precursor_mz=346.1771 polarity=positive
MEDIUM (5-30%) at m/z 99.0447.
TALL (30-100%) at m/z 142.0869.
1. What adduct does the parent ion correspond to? [M+H]+
2. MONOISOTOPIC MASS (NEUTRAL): 345.1689
3. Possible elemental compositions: C14H30F2NO2PS (-1.4 ppm), C18H29ClFNS (+1.4 ppm), C17H28ClNO4 (-2.5 ppm), C18H23N3O4 (+2.8 ppm), C10H27N5O6S (+4.7 ppm); 48 CHNOPSFCl formulas within 10 ppm
4. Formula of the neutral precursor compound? C18H23N3O4
5. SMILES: CC1(C)C(=O)Nc2ccccc2N1C(=O)CN1CCCC(C(=O)O)C1
6. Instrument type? Bruker timsTOF Pro 2
7. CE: 40 eV
8. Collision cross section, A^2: 186.3
